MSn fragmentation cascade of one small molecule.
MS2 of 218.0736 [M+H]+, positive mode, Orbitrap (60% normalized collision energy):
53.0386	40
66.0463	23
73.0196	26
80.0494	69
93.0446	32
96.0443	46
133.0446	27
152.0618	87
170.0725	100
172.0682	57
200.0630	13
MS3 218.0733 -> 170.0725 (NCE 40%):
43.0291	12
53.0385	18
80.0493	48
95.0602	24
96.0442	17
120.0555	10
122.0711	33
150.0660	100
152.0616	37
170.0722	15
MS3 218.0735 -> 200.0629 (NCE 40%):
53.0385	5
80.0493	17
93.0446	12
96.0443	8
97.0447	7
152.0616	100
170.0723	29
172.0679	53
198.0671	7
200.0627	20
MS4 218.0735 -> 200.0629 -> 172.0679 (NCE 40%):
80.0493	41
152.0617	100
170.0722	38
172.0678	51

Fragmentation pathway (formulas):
C8H10F2N3O2+ -(CHFO)-> C7H9FN3O+
C8H10F2N3O2+ -(H2O)-> C8H8F2N3O+ -(CO)-> C7H8F2N3+
1. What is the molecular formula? C8H9F2N3O2
2. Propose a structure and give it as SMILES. O=C(O)C1CCc2nnc(C(F)F)n2C1
3. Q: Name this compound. 3-(difluoromethyl)-5H,6H,7H,8H-[1,2,4]triazolo[4,3-a]pyridine-6-carboxylic acid
